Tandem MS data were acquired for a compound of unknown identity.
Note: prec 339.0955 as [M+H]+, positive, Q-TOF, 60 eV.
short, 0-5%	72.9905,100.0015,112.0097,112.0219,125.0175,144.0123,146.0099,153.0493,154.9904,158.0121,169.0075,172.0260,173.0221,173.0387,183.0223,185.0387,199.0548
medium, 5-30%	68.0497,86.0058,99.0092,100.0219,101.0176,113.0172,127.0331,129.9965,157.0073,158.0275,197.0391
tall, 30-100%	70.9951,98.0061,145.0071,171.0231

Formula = C14H18N4O2S2
Smiles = CCOC(=O)c1cnc(N2CCN(Cc3cscn3)CC2)s1
